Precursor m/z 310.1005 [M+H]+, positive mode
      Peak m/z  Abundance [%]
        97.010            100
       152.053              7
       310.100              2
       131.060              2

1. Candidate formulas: C17H15N3OS (-1.2 ppm), C11H20ClF4NS (-2.9 ppm), C13H18ClF2NO3 (-3.6 ppm), C11H17ClF5NO (+4.3 ppm); 22 CHNOPSFCl formulas within 5 ppm
2. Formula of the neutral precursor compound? C17H15N3OS
3. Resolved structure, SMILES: O=C(c1cnc2ccccc2n1)N(Cc1ccsc1)C1CC1
4. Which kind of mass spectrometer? Orbitrap ID-X
5. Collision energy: NCE 20%
